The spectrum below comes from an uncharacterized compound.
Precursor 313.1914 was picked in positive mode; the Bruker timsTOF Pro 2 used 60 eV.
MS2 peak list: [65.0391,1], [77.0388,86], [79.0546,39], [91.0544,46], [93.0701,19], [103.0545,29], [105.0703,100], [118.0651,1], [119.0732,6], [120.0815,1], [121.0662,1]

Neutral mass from [M+H]+: 313.1914 - 1.0073 = 312.1841 Da.
With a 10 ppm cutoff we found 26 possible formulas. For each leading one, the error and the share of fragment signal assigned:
C12H24N8S -1.1 ppm, 100%
C19H24N2O2 +1.1 ppm, 100%
C15H20N8 +9.7 ppm, 100%
Same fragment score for C19H24N2O2 and C15H20N8; reported formula C19H24N2O2 (error +1.1 ppm, RDBE 9).
Annotated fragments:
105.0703 C8H9+, loss of C11H16N2O2
103.0545 C8H7+, loss of C11H18N2O2
91.0544 C7H7+, loss of C12H18N2O2; benzyl/tropylium
79.0546 C6H7+, loss of C13H18N2O2
77.0388 C6H5+, loss of C13H20N2O2; phenyl
Fragmentation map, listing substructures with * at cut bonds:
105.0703 *Cc1ccc(C)cc1
103.0545 *Cc1ccc(C)cc1
91.0544 *c1ccc(C)cc1
Pretty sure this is 3-{[4-(ethoxymethyl)phenyl]methyl}-1-[(4-methylphenyl)methyl]urea, C19H24N2O2, SMILES CCOCc1ccc(CNC(=O)NCc2ccc(C)cc2)cc1.
